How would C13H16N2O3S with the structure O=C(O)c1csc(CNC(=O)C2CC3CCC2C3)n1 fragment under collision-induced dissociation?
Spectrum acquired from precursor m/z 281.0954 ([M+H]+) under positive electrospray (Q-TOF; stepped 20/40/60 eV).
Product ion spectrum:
mass/charge  abundance
=========================
93.0705      3
95.0864      100
111.9859     4
123.0811     33
141.0123     9
141.9969     6
159.0229     29
281.0961     14
Ion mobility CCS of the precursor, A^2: 163.9
